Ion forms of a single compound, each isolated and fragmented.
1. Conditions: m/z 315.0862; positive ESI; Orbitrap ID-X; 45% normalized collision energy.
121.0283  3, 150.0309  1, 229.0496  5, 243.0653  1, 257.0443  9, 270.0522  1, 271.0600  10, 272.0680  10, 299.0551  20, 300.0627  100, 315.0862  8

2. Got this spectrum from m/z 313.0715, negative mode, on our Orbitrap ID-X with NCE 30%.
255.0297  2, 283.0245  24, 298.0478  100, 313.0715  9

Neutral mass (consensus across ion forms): 314.0789 from 315.0862 as [M+H]+, 314.0788 from 313.0715 as [M-H]-
1. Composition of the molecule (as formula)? C17H14O6
2. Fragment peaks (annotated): from the [M+H]+ precursor, 300.0627 C16H12O6+; 299.0551 C16H11O6+; 272.0680 C15H12O5+; 271.0600 C15H11O5+; 257.0443 C14H9O5+
3. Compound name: Kumatakenin
4. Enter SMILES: COc1cc(O)c2c(=O)c(OC)c(-c3ccc(O)cc3)oc2c1
5. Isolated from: Glycyrrhiza glabra, Chiliadenus iphionoides, Glycyrrhiza aspera and others
